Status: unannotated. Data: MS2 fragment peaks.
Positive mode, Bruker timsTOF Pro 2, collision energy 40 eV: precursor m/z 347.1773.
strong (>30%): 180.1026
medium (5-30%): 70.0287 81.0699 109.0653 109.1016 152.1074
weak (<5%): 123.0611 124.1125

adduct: [M+H]+
neutral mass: 346.1693
precursor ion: C19H24FN2O3+
fragments: 109.0653 C7H9O+; 81.0699 C6H9+; 70.0287 C3H4NO+
formula: C19H23FN2O3
rdbe: 9
smiles: c1(CCNC(=O)C(C)N2C(=O)C3CCCCC3C2=O)cccc(F)c1
